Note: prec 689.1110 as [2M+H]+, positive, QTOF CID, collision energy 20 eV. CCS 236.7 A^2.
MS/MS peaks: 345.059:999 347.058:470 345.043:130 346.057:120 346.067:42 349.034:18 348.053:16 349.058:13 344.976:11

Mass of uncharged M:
344.0510
Formula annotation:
C13H14ClFN4O2S
Annotated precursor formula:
C26H29Cl2F2N8O4S2+
